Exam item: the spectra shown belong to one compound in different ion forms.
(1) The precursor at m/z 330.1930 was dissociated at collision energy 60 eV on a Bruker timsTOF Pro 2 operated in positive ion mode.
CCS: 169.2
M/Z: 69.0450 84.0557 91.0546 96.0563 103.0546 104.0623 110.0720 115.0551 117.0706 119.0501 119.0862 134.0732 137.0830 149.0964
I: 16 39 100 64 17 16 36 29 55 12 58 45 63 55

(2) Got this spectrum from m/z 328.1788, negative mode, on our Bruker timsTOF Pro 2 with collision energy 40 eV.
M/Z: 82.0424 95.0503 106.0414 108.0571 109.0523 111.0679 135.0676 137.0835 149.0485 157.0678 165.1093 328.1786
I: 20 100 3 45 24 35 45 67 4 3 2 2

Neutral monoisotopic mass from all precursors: 329.1857 from 330.1930 as [M+H]+; 329.1861 from 328.1788 as [M-H]-.
Formula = C17H23N5O2
Fragments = from the [M+H]+ precursor, 137.0830 C6H9N4+, 119.0862 C9H11+, 117.0706 C9H9+, 96.0563 C4H6N3+, 91.0546 C7H7+
Name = N-[2-(3-methoxy-4-methylphenyl)ethyl]-3-methyl-5H,6H,7H,8H-[1,2,4]triazolo[4,3-a]pyrazine-6-carboxamide
Smiles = COc1cc(CCNC(=O)C2Cn3c(C)nnc3CN2)ccc1C
